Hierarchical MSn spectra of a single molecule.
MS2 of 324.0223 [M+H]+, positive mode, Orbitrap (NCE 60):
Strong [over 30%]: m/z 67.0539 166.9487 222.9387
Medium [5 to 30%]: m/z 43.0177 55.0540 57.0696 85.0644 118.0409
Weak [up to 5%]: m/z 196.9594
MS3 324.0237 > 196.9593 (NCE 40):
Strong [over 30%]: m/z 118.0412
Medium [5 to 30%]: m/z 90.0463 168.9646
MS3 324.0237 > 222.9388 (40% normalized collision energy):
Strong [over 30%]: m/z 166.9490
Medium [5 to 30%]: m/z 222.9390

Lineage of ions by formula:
C14H15BrNO3+ -(C6H9NO2)-> C8H6BrO+
C14H15BrNO3+ -(C5H11NO)-> C9H4BrO2+
1. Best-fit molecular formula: C14H14BrNO3
2. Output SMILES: O=C(NCC1CCCO1)c1cc2cc(Br)ccc2o1
